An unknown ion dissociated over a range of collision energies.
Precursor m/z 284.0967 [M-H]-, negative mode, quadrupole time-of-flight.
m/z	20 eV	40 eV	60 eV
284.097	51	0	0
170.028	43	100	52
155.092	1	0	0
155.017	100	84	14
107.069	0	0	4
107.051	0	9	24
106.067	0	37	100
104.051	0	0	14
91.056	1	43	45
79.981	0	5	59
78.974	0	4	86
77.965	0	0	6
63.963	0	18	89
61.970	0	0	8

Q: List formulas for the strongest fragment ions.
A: 170.028 C7H8NO2S-, 155.017 C7H7O2S-, 91.056 C7H7-, 79.981 H2NO2S-, 78.974 HNO2S-, 63.963 O2S-
Q: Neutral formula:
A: C13H19NO4S
Q: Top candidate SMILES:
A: Cc1ccc(S(=O)(=O)NC(CC(C)C)C(=O)O)cc1
